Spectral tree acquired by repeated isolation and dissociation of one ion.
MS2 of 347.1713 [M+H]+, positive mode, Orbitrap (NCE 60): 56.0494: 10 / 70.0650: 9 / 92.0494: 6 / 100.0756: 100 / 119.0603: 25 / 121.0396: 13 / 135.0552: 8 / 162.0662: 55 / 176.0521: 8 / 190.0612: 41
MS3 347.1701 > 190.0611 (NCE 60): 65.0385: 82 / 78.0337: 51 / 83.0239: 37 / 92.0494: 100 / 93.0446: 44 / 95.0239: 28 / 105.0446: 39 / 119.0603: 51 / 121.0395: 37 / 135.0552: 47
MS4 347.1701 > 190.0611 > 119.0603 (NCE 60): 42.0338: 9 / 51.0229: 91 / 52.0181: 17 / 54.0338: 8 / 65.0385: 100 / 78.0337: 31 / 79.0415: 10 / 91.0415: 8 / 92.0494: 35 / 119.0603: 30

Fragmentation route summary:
C17H23N4O4+ -(C8H15NO2)-> C9H8N3O2+ -(C2HNO2)-> C7H7N2+
FORMULA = C17H22N4O4
SMILES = Cn1nc(-c2ccco2)cc1NC(=O)N1CCOC2(CCCOC2)C1
NAME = N-[3-(furan-2-yl)-1-methyl-1H-pyrazol-5-yl]-1,8-dioxa-4-azaspiro[5.5]undecane-4-carboxamide
